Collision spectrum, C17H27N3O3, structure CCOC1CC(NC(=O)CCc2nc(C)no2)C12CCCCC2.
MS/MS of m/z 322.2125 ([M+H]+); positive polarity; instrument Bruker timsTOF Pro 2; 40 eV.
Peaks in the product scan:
over 30% at m/z 77.039 79.054 93.070 121.102 139.051.
5 to 30% at m/z 67.054 68.050 81.070 85.065 91.054 95.086 138.128.
up to 5% at m/z 69.045 69.070 82.029 83.024 105.070 111.056 119.086 139.112.
